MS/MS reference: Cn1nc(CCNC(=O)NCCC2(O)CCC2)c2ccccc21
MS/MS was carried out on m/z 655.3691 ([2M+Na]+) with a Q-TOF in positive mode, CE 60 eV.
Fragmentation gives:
(138.0898,5) C6H13NNaO+; (198.1003,8) C10H13N3Na+; (224.0800,3) C11H11N3NaO+;
(339.1798,100) C17H24N4NaO2+
Ion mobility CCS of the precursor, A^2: 252.4
